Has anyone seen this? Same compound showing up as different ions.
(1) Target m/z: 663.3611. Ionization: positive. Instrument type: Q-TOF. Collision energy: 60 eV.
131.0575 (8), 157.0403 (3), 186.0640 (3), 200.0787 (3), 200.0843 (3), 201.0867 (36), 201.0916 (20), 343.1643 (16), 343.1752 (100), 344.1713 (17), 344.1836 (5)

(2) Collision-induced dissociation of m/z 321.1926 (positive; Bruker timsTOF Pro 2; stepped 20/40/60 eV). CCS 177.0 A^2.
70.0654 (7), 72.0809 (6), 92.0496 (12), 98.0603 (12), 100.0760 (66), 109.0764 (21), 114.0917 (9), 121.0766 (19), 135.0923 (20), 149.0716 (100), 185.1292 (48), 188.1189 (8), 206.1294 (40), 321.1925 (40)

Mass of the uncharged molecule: 320.1859 from 663.3611 as [2M+Na]+, 320.1853 from 321.1926 as [M+H]+.
{"formula": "C16H24N4O3", "fragments": "from the [2M+Na]+ precursor, 343.1752 C16H24N4NaO3+; 200.0787 C9H11N3NaO+; 186.0640 C8H9N3NaO+; 131.0575 C6H8N2Na+", "smiles": "C(=O)(C(C)N(C)CC(=O)Nc1cccc(C)n1)N1CCOCC1"}
